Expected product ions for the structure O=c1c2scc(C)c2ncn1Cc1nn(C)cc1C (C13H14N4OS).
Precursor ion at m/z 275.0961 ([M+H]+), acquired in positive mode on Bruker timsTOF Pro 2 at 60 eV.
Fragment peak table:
> 30 %: 109.077. 5–30 %: 82.066	80.050. ≤ 5 %: 68.050	81.058.
